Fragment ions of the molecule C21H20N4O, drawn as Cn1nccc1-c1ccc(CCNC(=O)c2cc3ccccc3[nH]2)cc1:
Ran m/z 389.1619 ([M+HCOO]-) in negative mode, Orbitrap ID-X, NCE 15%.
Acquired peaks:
"mass","int","label"
"159.0555","10.8","C9H7N2O-"
"321.0160","9.2",""
"343.1551","100.0","C21H19N4O-"
